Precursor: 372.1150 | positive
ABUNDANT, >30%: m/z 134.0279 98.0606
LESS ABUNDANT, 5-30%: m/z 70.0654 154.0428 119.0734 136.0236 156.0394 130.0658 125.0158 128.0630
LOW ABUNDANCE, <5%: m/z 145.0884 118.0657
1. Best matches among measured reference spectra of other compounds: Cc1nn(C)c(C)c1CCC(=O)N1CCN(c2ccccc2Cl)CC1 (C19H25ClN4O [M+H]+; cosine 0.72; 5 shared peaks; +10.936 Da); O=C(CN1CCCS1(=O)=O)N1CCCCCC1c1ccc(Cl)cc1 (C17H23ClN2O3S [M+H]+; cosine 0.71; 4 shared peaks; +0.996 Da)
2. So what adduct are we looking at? [M+H]+
3. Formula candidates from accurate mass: C15H19F5NO2P (+1.0 ppm), C16H22ClN3O3S (+1.8 ppm), C15H24Cl2FNO4 (+2.9 ppm), C10H23ClN7O2PS (+4.6 ppm); 116 CHNOPSFCl formulas within 10 ppm
4. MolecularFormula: C16H22ClN3O3S
5. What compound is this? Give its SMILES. O=C(CCN1CCCS1(=O)=O)N1CCNCC1c1cccc(Cl)c1
6. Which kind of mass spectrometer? Bruker timsTOF Pro 2
7. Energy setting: 60 eV
8. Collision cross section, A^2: 184.2
